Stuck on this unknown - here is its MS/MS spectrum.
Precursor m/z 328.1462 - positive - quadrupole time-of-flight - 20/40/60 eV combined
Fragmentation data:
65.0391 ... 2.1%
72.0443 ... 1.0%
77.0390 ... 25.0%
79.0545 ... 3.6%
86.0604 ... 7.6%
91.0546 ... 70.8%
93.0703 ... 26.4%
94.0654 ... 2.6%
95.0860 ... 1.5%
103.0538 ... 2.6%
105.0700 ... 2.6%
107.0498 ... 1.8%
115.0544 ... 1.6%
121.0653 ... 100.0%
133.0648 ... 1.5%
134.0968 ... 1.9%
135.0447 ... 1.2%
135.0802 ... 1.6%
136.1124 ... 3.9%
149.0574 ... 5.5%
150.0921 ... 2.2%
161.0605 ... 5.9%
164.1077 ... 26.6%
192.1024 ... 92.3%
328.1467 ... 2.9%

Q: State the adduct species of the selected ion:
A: [M+H]+
Q: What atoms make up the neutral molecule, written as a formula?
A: C18H18FN3O2
Q: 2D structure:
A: CN(C)C(=O)COc1cccc(CNc2cccc(F)c2C#N)c1
